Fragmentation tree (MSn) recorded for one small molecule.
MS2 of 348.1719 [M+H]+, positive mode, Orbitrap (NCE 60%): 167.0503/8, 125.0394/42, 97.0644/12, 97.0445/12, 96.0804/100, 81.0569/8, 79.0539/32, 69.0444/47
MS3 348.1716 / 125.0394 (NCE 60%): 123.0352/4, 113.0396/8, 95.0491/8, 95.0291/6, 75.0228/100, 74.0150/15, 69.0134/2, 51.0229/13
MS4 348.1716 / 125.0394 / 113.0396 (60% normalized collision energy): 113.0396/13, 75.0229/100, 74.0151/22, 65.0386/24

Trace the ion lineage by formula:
C18H23FN3O3+, minus C11H17N3O2 gives C7H6FO+, minus C gives C6H6FO+
Formula: C18H22FN3O3
Smiles: O=C(CCOc1ccccc1F)NC1CC(Cn2ccnc2)CC1O
